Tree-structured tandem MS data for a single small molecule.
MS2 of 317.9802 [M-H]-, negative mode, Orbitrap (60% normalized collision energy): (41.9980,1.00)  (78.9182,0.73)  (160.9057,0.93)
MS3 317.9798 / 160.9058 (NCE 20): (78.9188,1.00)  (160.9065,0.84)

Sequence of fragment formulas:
C11H13BrNO3S-, minus C7H11NO3 gives C4H2BrS-
State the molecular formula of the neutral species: C11H14BrNO3S
Structure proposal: O=C(NCC1(O)CCOCC1)c1cc(Br)cs1
